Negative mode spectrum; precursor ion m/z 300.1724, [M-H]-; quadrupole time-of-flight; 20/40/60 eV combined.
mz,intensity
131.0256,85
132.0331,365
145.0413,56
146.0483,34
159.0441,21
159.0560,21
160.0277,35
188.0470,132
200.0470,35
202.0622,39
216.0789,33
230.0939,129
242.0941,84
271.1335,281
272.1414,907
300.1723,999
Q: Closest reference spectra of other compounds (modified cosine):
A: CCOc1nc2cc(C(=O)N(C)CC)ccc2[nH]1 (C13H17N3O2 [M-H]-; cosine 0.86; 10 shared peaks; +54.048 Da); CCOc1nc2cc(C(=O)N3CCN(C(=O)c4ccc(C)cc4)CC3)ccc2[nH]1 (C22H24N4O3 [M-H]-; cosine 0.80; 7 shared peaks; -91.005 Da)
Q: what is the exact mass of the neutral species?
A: 301.1790
Q: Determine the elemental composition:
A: C17H23N3O2
Q: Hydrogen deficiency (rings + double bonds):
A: 8
Q: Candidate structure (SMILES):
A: CCCN(CC1CC1)C(=O)c1ccc2[nH]c(OCC)nc2c1
